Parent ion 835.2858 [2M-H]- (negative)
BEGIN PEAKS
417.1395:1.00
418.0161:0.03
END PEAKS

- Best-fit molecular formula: C23H22N4O2S
- Instrument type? Bruker timsTOF Pro 2
- Collision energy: 20 eV
- Collision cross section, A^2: 293.2
